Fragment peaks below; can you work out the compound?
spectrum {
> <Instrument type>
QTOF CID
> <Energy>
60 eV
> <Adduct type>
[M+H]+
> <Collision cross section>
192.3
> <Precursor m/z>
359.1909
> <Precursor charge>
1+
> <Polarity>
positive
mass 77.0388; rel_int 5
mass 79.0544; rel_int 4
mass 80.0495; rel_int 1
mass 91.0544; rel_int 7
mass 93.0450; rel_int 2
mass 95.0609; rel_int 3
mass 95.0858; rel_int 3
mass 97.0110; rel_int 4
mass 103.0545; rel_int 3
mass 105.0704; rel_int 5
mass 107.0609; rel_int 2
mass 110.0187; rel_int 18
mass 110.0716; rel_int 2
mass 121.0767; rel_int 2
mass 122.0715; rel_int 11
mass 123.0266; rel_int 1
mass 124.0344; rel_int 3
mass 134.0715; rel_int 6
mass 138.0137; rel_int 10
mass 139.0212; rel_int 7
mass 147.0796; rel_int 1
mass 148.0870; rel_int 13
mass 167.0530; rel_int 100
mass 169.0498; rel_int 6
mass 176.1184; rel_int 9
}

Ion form [M+H]+; neutral M computed as 359.1909 - 1.0073 = 358.1836.
54 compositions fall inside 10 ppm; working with C19H26N4OS (+2.5 ppm; RDBE 9).
Breaking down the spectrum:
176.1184 C10H14N3+, loss of C9H13NOS
167.0530 C9H11OS+, loss of C10H16N4
148.0870 C8H10N3+, loss of C11H17NOS
139.0212 C7H7OS+, loss of C12H20N4
134.0715 C7H8N3+, loss of C12H19NOS
122.0715 C6H8N3+, loss of C13H19NOS
110.0187 C6H6S+, loss of C13H21N4O
Parts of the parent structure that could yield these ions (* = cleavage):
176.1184 *C1CCCN(c2ccc(C)nn2)C1
167.0530 *C(=O)c1cc(CCC)c(C)s1
139.0212 *Cc1cc(C(*)=O)sc1C
110.0187 *Cc1cc(*)sc1C
Thus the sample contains 5-methyl-N-[1-(6-methylpyridazin-3-yl)piperidin-3-yl]-4-propylthiophene-2-carboxamide (C19H26N4OS), drawn as CCCc1cc(C(=O)NC2CCCN(c3ccc(C)nn3)C2)sc1C.
